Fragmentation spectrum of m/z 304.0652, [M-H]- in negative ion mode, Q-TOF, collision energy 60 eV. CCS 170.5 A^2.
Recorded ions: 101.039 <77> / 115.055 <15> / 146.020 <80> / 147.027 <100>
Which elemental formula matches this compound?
C15H15NO4S
Translate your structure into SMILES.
Cc1c(C(=O)N2CCOC(C(=O)O)C2)sc2ccccc12
